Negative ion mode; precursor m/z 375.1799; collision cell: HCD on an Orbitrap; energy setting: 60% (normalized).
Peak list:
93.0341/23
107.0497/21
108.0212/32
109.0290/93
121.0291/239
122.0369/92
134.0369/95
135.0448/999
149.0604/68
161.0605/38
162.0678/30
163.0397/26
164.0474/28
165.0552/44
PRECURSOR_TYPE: [M-H]-
Which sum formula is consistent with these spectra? C21H28O6
Title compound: 1,7-bis(4-hydroxy-3-methoxyphenyl)heptane-3,5-diol
Top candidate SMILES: COc1cc(CCC(O)CC(O)CCc2ccc(O)c(OC)c2)ccc1O
